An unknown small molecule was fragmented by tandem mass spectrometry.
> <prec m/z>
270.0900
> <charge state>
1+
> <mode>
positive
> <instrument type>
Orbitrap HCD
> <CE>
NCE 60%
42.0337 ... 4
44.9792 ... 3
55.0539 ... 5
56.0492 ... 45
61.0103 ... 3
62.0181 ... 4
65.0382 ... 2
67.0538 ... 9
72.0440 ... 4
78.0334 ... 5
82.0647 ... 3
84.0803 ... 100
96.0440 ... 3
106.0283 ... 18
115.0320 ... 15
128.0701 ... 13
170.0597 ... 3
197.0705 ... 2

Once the [M+H]+ adduct is accounted for, M = 270.0900 - 1.0073 = 269.0827 Da.
How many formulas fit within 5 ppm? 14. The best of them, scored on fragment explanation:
C11H15N3O3S -2.6 ppm, 98%
C13H16ClNO3 +3.2 ppm, 87%
C12H16NO4P +3.8 ppm, 87%
m/z 115.0320: C4H7N2S+ (C11H15N3O3S); unassigned (C13H16ClNO3).
On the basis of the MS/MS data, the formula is C11H15N3O3S (-2.6 ppm; 6 rings and double bonds).
Breaking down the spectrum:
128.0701 C6H10NO2+, loss of C5H6N2OS
115.0320 C4H7N2S+, loss of C7H9NO3
106.0283 C6H4NO+, loss of C5H12N2O2S
84.0803 C5H10N+, loss of C6H6N2O3S; tetrahydropyridinium (piperidine type)
78.0334 C5H4N+, loss of C6H12N2O3S
72.0440 C3H6NO+, loss of C8H10N2O2S
67.0538 C5H7+, loss of C6H9N3O3S
56.0492 C3H6N+, loss of C8H10N2O3S
55.0539 C4H7+, loss of C7H9N3O3S
Conclusion: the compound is CCc1nnsc1C(=O)N1CCCC(C(=O)O)C1, formula C11H15N3O3S.
